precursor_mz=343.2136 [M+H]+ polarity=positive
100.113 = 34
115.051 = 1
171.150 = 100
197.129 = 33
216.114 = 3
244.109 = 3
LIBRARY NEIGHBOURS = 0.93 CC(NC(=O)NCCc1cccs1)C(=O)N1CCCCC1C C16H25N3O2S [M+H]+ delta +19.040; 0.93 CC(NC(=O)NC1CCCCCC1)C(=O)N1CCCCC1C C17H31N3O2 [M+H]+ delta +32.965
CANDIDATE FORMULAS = C19H26N4O2 (+2.2 ppm), C12H23FN10O (+6.7 ppm), C12H31N4O5P (+9.1 ppm); 33 CHNOPSFCl formulas within 10 ppm
FORMULA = C19H26N4O2
PRECURSOR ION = C19H27N4O2+
SMILES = CC(NC(=O)NCCc1cccc(C#N)c1)C(=O)N1CCCCC1C
INSTRUMENT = Bruker timsTOF Pro 2
COLLISION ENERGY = 20 eV
CCS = 178.6
